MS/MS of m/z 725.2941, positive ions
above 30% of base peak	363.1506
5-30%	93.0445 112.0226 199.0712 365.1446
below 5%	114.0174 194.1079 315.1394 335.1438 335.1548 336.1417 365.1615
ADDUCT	[2M+H]+
NEUTRAL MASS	362.1437
FORMULA	C15H19FN8S
PRECURSOR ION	C30H39F2N16S2+
FRAGMENTS	363.1506 C15H20FN8S+, 199.0712 C9H12FN2S+, 112.0226 C5H6NS+
SMILES	c12ccc(N(C)CC3CC(F)CN3Cc3scnc3C)nn1nnn2
INSTRUMENT	Bruker timsTOF Pro 2
COLLISION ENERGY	stepped 20/40/60 eV
CCS	251.1
